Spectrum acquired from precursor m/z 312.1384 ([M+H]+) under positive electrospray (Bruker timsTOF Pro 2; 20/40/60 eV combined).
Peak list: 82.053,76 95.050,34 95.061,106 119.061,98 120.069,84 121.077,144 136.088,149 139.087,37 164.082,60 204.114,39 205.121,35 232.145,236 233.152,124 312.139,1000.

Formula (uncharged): C14H21N3O3S
Substructures: amide; imidazole
Structure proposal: CS(=O)(=O)C1(C(=O)NC2CCc3nccn3C2)CCCC1
Give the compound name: N-{5H,6H,7H,8H-imidazo[1,2-a]pyridin-6-yl}-1-methanesulfonylcyclopentane-1-carboxamide
